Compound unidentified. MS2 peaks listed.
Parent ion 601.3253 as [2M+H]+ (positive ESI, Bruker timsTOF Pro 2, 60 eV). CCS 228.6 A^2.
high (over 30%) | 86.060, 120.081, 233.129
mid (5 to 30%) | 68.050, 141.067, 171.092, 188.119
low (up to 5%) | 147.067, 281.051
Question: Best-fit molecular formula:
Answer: C16H20N4O2
Question: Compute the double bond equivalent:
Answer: 9
Question: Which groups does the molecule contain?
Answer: amide; alcohol; secondary amine; benzene ring; pyrrolidine; pyrazole
Question: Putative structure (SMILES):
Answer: O=C(NCc1ccc(Cn2cccn2)cc1)C1CC(O)CN1
Question: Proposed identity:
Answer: 4-hydroxy-N-({4-[(1H-pyrazol-1-yl)methyl]phenyl}methyl)pyrrolidine-2-carboxamide
